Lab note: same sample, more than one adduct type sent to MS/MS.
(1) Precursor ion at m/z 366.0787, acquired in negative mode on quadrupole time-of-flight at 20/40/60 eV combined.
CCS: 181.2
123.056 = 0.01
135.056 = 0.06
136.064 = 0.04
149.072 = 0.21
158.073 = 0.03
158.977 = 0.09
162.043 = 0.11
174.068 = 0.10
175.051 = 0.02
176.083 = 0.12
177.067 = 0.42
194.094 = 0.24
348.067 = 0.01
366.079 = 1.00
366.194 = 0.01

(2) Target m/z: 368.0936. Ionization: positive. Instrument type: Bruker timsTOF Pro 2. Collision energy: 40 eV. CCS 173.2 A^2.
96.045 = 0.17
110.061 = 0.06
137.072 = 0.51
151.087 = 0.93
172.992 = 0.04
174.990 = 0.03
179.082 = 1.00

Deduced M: 367.0860 from 366.0787 as [M-H]-, 367.0863 from 368.0936 as [M+H]+.
- Assigned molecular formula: C17H19Cl2N3O2
- Annotated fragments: from the [M+H]+ precursor, 179.082 C9H11N2O2+, 172.992 C8H7Cl2+, 151.087 C8H11N2O+, 137.072 C7H9N2O+, 96.045 C5H6NO+
- Report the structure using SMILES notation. Cc1nc(C)c(CCC(=O)NCCc2ccc(Cl)cc2Cl)c(=O)[nH]1
